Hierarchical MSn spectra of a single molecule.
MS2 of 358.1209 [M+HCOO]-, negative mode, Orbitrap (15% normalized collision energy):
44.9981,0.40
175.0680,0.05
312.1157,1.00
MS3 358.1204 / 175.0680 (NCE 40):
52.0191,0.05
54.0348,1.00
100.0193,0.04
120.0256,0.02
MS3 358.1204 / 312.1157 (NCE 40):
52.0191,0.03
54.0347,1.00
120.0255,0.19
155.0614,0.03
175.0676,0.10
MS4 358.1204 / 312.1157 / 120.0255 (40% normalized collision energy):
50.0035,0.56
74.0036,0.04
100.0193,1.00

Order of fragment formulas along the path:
C18H17FN3O4-, minus C8H9NO4 gives C10H8FN2-
C18H17FN3O4-, minus CH2O2 gives C17H15FN3O2-
Based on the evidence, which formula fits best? C17H16FN3O2. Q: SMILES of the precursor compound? Cn1nc(-c2ccc(F)cc2)cc1C(=O)NCCc1ccoc1.
